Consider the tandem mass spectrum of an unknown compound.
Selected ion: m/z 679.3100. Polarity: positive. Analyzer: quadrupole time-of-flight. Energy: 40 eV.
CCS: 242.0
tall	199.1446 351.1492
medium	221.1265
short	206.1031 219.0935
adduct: [2M+Na]+
neutral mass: 328.1598
precursor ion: C32H44F4N4NaO6+
fragments: 221.1265 C10H18N2NaO2+, 199.1446 C10H19N2O2+
formula: C16H22F2N2O3
rdbe: 6
groups: amide; methoxy; tertiary amine; benzene ring; pyrrolidine; aryl fluoride
smiles: COC1CC(CN(C)C(=O)COc2ccc(F)cc2F)N(C)C1
name: 2-(2,4-difluorophenoxy)-N-{[(2S,4S)-4-methoxy-1-methylpyrrolidin-2-yl]methyl}-N-methylacetamide
